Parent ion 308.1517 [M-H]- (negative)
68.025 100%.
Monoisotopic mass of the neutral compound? 309.1590
Which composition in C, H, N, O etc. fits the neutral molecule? C17H19N5O
What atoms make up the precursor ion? C17H18N5O-
Give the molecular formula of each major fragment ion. 68.025 C2H2N3-
Deduced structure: Cc1ccc(C)n1CC(=O)Nc1ccc(Cn2cncn2)cc1
Which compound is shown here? 2-(2,5-dimethyl-1H-pyrrol-1-yl)-N-[4-(1H-1,2,4-triazol-1-ylmethyl)phenyl]acetamide
Instrument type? Orbitrap ID-X
Which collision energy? NCE 60%
